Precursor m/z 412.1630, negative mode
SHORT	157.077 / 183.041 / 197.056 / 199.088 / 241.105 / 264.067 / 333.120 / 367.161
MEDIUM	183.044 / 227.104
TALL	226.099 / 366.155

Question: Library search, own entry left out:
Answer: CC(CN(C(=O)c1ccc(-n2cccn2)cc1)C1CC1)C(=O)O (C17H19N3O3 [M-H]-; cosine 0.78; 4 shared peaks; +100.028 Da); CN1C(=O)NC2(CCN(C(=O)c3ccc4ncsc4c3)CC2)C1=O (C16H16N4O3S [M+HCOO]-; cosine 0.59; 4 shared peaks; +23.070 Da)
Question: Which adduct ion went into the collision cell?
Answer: [M+HCOO]-
Question: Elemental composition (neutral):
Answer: C19H21N5O3
Question: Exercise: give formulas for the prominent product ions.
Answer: 366.155 C19H20N5O3-, 226.099 C13H12N3O-
Question: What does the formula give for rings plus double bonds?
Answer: 12
Question: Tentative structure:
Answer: CC(=O)NC1CN(C(=O)c2cc(-c3ccco3)nc3c2cnn3C(C)C)C1
Question: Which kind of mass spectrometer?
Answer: Bruker timsTOF Pro 2
Question: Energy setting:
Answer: 40 eV
Question: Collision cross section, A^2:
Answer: 205.9
